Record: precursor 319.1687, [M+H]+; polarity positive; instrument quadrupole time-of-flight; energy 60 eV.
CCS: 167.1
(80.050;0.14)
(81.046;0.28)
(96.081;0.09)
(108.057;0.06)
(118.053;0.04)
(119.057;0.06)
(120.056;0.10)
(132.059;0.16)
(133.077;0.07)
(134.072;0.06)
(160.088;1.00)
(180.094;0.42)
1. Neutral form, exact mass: 318.1604
2. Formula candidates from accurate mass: C15H19FN6O (+3.1 ppm), C15H22N6S (-3.9 ppm), C16H27ClO4 (+5.1 ppm), C12H25F3N2O2S (+8.0 ppm); 33 CHNOPSFCl formulas within 10 ppm
3. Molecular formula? C15H19FN6O
4. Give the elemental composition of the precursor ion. C15H20FN6O+
5. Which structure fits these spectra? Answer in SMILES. FC1CC(CN(C)C(=O)Cn2cccn2)N(c2cccnn2)C1
6. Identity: N-{[(2S,4S)-4-fluoro-1-(pyridazin-3-yl)pyrrolidin-2-yl]methyl}-N-methyl-2-(1H-pyrazol-1-yl)acetamide
